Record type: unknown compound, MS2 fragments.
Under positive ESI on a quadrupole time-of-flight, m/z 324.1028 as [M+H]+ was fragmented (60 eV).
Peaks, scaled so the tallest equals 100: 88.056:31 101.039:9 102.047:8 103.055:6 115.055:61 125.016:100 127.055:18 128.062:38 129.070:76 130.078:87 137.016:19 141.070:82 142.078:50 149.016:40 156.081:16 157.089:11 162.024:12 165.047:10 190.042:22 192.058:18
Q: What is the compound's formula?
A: C14H15ClFN5O
Q: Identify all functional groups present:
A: amide, benzene ring, piperidine, aryl chloride
Q: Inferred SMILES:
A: O=C(Cn1cnnn1)N1CCC(F)(c2ccccc2Cl)CC1
